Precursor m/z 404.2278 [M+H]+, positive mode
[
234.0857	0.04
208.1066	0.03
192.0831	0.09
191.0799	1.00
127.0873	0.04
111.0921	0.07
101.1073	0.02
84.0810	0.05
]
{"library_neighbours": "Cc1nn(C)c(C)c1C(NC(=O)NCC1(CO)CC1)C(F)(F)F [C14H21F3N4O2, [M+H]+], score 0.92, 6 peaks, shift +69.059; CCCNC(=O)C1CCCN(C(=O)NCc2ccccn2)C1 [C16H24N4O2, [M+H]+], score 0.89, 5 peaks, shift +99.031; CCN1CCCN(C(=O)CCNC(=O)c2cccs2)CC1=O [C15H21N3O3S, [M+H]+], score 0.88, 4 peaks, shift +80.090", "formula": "C18H28F3N5O2", "fragments": "191.0799 C8H10F3N2+; 111.0921 C6H11N2+; 84.0810 C5H10N+", "smiles": "n1(C)nc(C)c(C(NC(=O)NC2CCN(C(=O)C(C)C)CC2)C(F)(F)F)c1C", "instrument": "Bruker timsTOF Pro 2", "collision_energy": "40 eV", "ccs": "182.7"}
